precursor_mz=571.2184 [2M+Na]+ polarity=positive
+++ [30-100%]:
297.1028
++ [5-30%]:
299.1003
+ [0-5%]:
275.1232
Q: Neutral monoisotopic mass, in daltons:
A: 274.1140
Q: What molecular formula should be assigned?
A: C15H18N2OS
Q: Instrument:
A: Bruker timsTOF Pro 2
Q: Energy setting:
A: stepped 20/40/60 eV
Q: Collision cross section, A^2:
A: 245.6
